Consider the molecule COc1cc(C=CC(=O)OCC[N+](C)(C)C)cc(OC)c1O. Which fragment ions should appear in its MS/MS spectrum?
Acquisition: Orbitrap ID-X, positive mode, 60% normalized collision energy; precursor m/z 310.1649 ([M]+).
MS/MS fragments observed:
Moderate, 5–30 %	164.047 [C9H8O3+] / 251.092 [C13H15O5+]
Intense, > 30 %	91.054 [C7H7+] / 119.049 [C8H7O+] / 147.044 [C9H7O2+] / 175.039 [C10H7O3+] / 207.066 [C11H11O4+]
